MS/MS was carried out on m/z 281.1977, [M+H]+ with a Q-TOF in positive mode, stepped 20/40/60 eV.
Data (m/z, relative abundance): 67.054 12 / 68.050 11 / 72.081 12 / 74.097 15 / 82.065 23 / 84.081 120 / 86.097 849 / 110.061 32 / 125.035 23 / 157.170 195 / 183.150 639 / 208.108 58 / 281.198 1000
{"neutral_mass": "280.1899", "formula": "C14H24N4O2", "fragments": "183.150 C10H19N2O+, 157.170 C9H21N2+, 86.097 C5H12N+", "smiles": "CCN(CC)CC1CCN(C(=O)Nc2conc2C)C1"}
